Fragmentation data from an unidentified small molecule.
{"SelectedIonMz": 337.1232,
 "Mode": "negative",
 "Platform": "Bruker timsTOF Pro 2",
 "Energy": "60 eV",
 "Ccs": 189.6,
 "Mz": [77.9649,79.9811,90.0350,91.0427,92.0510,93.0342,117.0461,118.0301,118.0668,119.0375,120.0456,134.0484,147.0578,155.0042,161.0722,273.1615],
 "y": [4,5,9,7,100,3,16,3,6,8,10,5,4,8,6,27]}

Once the [M-H]- adduct is accounted for, M = 337.1232 + 1.0073 = 338.1305 Da.
Formula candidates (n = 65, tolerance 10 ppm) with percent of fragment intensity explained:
C16H22N2O4S +1.3 ppm, 100%
C10H23N6O3PS +4.4 ppm, 100%
C9H19FN8O3S +5.9 ppm, 100%
Fragment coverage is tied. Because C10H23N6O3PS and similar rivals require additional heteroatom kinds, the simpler C16H22N2O4S is chosen (+1.3 ppm; RDBE 7).
The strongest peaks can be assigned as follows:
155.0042 C6H5NO2S-, loss of C10H16NO2
120.0456 C7H6NO-, loss of C9H15NO3S
119.0375 C7H5NO-, loss of C9H16NO3S
92.0510 C6H6N-, loss of C10H15NO4S
90.0350 C6H4N-, loss of C10H17NO4S
Matched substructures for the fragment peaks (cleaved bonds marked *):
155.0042 *c1ccc(S(N)(=O)=O)cc1
Annotation: CC1N(C(=O)c2ccc(S(N)(=O)=O)cc2)CCC12CCOCC2, C16H22N2O4S
